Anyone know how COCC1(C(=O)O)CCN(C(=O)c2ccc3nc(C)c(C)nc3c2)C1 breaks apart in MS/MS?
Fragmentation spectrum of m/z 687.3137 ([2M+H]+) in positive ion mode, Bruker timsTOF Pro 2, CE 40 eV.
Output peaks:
mz:110.060 ab:0.041
mz:142.086 ab:0.058
mz:185.071 ab:0.319
mz:344.161 ab:1.000
Collision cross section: 259.4
